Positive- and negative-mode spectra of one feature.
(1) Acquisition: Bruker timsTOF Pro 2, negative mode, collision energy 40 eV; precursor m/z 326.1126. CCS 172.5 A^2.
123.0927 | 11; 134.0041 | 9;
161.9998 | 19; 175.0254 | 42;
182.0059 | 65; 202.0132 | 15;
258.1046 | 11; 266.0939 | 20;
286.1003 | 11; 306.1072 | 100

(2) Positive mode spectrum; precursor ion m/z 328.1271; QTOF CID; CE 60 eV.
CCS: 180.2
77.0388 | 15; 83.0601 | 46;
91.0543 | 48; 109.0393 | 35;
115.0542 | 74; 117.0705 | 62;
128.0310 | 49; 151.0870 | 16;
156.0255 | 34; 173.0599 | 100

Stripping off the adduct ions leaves 327.1199 from 326.1126 as [M-H]-; 327.1198 from 328.1271 as [M+H]+.
1. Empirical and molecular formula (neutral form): C15H16F3N3O2
2. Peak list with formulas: from the [M-H]- precursor, 306.1072 C15H14F2N3O2-, 266.0939 C15H12N3O2-, 182.0059 C8H2F2NO2-, 175.0254 C7H4F3NO-, 161.9998 C8HFNO2-
3. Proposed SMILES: CC(C)c1cc(C(=O)Nc2ccc(O)c(C(F)(F)F)c2)n(C)n1
